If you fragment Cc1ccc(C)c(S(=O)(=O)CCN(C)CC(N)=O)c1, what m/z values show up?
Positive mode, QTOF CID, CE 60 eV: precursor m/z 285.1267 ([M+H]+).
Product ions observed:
Weak: 117.070, 70.066, 119.084, 119.087 | Medium: 91.055, 86.060 | Strong: 105.071, 77.039, 79.055, 103.055
Ion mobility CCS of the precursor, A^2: 164.9
